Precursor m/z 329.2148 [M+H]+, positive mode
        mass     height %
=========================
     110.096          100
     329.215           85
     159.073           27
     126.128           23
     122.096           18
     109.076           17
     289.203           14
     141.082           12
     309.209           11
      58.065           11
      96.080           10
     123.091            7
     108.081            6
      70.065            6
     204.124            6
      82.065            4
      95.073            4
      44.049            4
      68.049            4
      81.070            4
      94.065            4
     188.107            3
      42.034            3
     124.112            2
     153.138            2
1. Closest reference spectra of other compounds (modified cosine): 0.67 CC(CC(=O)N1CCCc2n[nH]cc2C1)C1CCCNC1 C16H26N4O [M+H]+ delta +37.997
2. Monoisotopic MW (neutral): 328.2075
3. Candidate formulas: C16H26F2N4O (+0.2 ppm), C10H28N6O6 (+1.5 ppm), C13H27F3N4O2 (-3.3 ppm), C9H23F3N10 (+4.9 ppm); 10 CHNOPSFCl formulas within 5 ppm
4. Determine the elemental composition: C16H26F2N4O
5. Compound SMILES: Cc1nn(C(F)F)c(C)c1CC(=O)NCCC1CCN(C)CC1
6. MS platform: Orbitrap ID-X
7. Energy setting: stepped or merged NCE 20/30/60
